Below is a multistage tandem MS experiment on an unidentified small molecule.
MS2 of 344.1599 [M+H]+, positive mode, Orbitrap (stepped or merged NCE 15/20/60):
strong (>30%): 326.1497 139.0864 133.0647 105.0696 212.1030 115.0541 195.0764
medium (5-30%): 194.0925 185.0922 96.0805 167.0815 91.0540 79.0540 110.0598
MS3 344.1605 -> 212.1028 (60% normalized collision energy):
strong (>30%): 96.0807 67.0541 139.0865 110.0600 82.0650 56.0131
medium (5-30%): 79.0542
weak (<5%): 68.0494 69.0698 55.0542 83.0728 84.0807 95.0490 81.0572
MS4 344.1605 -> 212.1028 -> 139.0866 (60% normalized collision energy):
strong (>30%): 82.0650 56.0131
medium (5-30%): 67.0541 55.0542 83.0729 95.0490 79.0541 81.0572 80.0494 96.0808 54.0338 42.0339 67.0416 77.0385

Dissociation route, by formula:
C18H22N3O4+ -(C9H8O)-> C9H14N3O3+ -(C2H3NO2)-> C7H11N2O+
Formula: C18H21N3O4
Smiles: c12ccccc1C(NC(=O)CN1C(=O)NC3(CCCC3)C1=O)C(O)C2
